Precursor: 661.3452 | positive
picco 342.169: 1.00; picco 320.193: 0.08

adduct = [2M+Na]+
formula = C18H25NO4
fragments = 342.169 C18H25NNaO4+
instrument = Bruker timsTOF Pro 2
collision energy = 20 eV
ccs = 258.7
